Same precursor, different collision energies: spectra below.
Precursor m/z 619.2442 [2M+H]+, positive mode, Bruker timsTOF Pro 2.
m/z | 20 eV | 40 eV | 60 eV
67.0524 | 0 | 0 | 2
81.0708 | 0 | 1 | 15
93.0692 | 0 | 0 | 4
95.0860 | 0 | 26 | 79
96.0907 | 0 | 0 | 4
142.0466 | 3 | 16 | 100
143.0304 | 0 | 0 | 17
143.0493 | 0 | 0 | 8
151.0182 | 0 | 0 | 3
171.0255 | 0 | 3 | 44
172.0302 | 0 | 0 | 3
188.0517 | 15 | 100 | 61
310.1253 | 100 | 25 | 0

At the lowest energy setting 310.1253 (C16H18F2NO3+) is the base peak; at the highest, 142.0466 (C7H6F2N+) is.
- Dominant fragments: 310.1253 C16H18F2NO3+, 188.0517 C8H8F2NO2+, 171.0255 C8H5F2O2+, 143.0304 C7H5F2O+, 142.0466 C7H6F2N+, 95.0860 C7H11+, 81.0708 C6H9+
- Molecular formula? C16H17F2NO3
- Best-matching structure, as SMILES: O=C(CC1=CCCCC1)NC(C(=O)O)c1cc(F)ccc1F
